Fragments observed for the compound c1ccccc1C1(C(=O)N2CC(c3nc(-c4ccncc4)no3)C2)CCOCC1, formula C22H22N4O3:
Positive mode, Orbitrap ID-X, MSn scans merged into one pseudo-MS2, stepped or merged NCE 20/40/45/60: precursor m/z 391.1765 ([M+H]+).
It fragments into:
52.0307 = 5 <C4H4+>; 66.0337 = 7 <C4H4N+>; 78.0337 = 2 <C5H4N+>; 79.0415 = 12 <C5H5N+>; 91.0541 = 4 <C7H7+>; 105.0446 = 7; 121.0395 = 100; 128.0619 = 4 <C10H8+>; 143.0854 = 4 <C11H11+>; 161.0960 = 13 <C11H13O+>; 174.0662 = 96 <C9H8N3O+>; 391.1758 = 37 <C22H23N4O3+>
